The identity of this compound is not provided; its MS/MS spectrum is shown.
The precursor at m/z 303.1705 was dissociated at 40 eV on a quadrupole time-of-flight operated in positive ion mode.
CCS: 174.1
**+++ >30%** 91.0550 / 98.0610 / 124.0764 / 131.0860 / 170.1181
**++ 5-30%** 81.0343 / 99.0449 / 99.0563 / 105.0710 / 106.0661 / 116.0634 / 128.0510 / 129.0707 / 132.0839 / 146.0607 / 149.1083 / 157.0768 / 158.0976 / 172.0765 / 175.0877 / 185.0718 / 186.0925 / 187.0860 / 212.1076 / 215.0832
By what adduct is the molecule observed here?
[M+H]+
Neutral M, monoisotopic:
302.1630
Ion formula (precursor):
C17H23N2O3+
Which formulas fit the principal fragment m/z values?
170.1181 C9H16NO2+; 124.0764 C7H10NO+; 98.0610 C5H8NO+
Fragment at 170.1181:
C9H16NO2+
Neutral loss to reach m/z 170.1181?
C8H7NO
Which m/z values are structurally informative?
91.0550 = benzyl/tropylium
Based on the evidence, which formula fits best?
C17H22N2O3
Determine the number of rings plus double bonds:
8
Groups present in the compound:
amide; lactam; benzene ring; piperazine
Top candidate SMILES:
CCOC1CC(C(=O)N2CCNC(=O)C2c2ccccc2)C1
